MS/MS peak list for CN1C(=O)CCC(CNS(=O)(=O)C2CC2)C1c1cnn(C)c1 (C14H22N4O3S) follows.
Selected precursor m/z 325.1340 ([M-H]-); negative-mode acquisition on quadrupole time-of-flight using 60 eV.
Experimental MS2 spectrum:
63.963 44 O2S-
64.972 8 HO2S-
78.975 13 HNO2S-
79.982 100 H2NO2S-
81.046 7 C4H5N2-
98.060 6 C5H8NO-
105.002 42 C3H5O2S-
120.013 79 C3H6NO2S-
CCS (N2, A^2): 178.4
